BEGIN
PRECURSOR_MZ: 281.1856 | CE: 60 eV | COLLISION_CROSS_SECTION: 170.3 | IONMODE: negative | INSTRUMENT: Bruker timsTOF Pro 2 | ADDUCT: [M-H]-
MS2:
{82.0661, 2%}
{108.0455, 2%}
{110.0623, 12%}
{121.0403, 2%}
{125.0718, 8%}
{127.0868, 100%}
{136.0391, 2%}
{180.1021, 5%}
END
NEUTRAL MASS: 282.1943
FORMULA: C15H26N2O3
SMILES: C1CCCN(C(=O)CCC)C1C(=O)NC1CC(C)(O)C1
